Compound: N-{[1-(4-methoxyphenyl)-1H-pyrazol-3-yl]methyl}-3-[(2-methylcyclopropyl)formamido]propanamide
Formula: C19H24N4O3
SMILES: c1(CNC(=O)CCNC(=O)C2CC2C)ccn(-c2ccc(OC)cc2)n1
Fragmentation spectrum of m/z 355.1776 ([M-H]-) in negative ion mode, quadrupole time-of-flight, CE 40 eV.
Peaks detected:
MAJOR, 30-100%: 158.048 [C9H6N2O-]. MODERATE, 5-30%: 118.032, 158.056, 173.068, 173.074, 244.107 [C13H14N3O2-].
CCS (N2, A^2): 199.3
